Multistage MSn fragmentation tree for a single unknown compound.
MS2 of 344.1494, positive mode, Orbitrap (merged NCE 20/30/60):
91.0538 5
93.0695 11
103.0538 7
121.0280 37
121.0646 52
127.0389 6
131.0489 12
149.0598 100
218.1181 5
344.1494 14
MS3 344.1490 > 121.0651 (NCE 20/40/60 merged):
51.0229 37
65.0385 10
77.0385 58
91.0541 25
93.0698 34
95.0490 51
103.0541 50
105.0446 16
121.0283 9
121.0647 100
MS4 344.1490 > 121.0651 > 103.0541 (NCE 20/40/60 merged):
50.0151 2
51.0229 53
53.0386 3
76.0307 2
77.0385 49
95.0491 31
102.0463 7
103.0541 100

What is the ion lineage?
C19H22NO5+ -(C11H13NO4)-> C8H9O+ -(H2O)-> C8H7+
Q: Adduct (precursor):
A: [M+H]+
Q: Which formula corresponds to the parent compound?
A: C19H21NO5
Q: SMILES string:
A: CCOc1ccccc1C(=O)N1CCC(Oc2cc(C)oc(=O)c2)C1
